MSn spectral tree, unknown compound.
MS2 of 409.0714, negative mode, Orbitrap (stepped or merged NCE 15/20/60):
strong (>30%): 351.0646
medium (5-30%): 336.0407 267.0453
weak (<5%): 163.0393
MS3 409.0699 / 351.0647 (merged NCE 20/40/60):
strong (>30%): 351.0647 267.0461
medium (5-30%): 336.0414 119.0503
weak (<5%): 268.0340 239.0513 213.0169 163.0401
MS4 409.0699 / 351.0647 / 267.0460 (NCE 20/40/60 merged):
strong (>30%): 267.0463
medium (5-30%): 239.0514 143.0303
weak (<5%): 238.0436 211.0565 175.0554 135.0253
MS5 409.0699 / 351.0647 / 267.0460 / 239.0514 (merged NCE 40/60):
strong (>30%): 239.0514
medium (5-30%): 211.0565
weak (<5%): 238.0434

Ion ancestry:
C20H13F4O5-, minus C2H2O2 gives C18H11F4O3-, minus C2H3F3 gives C16H8FO3-, minus CO gives C15H8FO2-
{"adduct": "[M-H]-", "formula": "C20H14F4O5", "smiles": "CCc1cc2c(=O)c(-c3ccc(F)cc3)c(C(F)(F)F)oc2cc1OCC(=O)O"}
